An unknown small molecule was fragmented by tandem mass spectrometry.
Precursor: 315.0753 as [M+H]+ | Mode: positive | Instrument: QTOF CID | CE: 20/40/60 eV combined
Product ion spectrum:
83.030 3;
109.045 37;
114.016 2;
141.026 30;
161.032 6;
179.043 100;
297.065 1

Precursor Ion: C14H11F4N2O2+
Fragments: 179.043 C6H6F3N2O+, 141.026 C6H3F2N2+, 109.045 C7H6F+
Diagnostic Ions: 109.045 = fluorobenzyl
Formula: C14H10F4N2O2
Smiles: O=C(Cc1ccc(F)cc1)Nc1cc(C(F)(F)F)c[nH]c1=O
